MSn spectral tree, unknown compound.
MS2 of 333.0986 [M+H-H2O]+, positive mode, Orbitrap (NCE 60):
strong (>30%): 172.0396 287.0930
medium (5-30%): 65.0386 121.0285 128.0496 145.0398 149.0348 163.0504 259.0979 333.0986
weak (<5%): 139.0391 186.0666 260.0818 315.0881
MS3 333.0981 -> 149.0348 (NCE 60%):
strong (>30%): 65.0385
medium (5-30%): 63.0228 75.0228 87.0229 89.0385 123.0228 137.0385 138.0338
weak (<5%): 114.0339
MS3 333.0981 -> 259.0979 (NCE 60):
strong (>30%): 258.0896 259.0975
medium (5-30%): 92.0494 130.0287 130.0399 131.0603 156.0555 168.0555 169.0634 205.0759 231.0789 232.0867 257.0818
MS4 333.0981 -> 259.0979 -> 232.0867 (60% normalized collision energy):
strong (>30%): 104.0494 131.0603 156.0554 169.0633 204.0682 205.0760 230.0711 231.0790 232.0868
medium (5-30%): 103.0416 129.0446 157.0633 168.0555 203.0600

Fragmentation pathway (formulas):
C18H13N4O3+ -(C2H2O3)-> C16H11N4+ -(CHN)-> C15H10N3+
{"formula": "C18H14N4O4", "smiles": "O=C(O)c1cccc(Nc2ccnc(Nc3ccccc3C(=O)O)n2)c1"}
